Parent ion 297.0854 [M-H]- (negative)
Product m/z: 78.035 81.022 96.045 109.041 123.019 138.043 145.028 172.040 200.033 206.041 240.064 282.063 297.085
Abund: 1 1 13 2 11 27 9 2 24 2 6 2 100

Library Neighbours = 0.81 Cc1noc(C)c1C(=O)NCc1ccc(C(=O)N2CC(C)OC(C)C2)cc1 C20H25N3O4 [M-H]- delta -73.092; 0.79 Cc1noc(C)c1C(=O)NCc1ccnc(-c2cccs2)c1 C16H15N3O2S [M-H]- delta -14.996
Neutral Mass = 298.0929
Formula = C14H13F3N2O2
Precursor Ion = C14H12F3N2O2-
Fragments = 200.033 C9H5F3NO-, 145.028 C7H4F3-, 138.043 C6H6N2O2-, 123.019 C5H3N2O2-, 96.045 C5H6NO-
Rdbe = 8
Smiles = c1cc(CNC(=O)c2c(C)noc2C)ccc1C(F)(F)F
Instrument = Bruker timsTOF Pro 2
Collision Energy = 20/40/60 eV combined
Ccs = 176.4
